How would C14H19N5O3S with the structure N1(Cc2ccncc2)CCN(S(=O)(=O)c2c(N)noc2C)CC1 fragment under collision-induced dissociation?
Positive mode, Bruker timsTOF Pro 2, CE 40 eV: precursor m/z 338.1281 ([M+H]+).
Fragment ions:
80.050 999 C5H6N+
93.058 144 C6H7N+
97.076 263 C5H9N2+
98.084 409 C5H10N2+
111.056 115
135.092 729 C8H11N2+
177.126 189
259.086 371 C9H15N4O3S+
